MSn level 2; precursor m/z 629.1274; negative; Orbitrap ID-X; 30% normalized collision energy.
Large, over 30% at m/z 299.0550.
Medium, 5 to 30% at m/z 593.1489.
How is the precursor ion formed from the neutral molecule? [M+Cl]-. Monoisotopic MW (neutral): 594.1585. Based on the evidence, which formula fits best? C27H30O15. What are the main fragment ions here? 593.1489 C27H29O15-, 299.0550 C16H11O6-. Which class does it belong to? Phenylpropanoids and polyketides / Flavonoids. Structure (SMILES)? COc1cc(-c2cc(=O)c3c(O)cc(OC4OC(CO)C(O)C(O)C4OC4OCC(O)(CO)C4O)cc3o2)ccc1O. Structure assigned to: 3'-Methoxyapiin.
